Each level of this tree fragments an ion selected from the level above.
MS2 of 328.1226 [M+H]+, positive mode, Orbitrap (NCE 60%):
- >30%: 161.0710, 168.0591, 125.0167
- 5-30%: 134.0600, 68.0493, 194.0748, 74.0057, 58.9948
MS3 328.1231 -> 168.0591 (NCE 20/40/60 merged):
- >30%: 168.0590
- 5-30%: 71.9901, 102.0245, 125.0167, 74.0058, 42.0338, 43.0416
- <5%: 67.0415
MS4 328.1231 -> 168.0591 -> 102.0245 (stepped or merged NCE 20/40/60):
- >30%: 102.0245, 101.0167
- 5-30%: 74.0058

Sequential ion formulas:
C16H18N5OS+ -(C9H8N2O)-> C7H10N3S+
1. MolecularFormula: C16H17N5OS
2. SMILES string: C1(c2nnc(N3CCN(c4nc5ccccc5o4)CC3)s2)CC1
3. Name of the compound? 2-[4-(5-cyclopropyl-1,3,4-thiadiazol-2-yl)piperazin-1-yl]-1,3-benzoxazole
